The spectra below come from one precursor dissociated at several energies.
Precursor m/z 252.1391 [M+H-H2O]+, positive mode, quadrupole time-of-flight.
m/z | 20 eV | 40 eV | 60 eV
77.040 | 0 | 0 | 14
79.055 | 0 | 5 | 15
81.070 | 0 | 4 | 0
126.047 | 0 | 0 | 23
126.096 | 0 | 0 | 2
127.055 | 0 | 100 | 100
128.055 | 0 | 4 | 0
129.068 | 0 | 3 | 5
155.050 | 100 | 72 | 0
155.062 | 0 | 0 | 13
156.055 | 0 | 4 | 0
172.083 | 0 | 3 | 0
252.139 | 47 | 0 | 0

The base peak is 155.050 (C11H7O+) when the collision energy is low and 127.055 (C10H7+) when it is high.
FRAGMENTS: 155.050 C11H7O+, 127.055 C10H7+, 126.047 C10H6+, 79.055 C6H7+, 77.040 C6H5+
FORMULA: C17H19NO2
SMILES: O=C(NCC1CCCC1O)c1ccc2ccccc2c1
